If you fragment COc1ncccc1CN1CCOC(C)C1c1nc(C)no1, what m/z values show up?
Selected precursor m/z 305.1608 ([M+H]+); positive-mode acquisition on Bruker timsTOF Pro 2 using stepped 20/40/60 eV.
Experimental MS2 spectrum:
strong (>30%): 221.130 122.061 92.050
medium (5-30%): 94.066
weak (<5%): 110.061
